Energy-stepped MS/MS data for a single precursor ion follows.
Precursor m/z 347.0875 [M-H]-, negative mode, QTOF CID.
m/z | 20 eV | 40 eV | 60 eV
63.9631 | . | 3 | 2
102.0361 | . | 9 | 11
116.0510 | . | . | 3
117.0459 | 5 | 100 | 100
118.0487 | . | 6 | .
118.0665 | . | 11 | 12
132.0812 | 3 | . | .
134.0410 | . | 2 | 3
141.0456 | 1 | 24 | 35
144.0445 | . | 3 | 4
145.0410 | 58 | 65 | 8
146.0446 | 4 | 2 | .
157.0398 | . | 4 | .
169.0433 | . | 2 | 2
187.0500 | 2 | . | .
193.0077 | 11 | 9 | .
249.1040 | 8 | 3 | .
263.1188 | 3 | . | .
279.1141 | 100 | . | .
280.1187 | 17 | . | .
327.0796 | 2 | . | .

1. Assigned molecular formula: C17H17FN2O3S
2. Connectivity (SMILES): N#Cc1ccc(F)c(CS(=O)(=O)NC(CO)Cc2ccccc2)c1
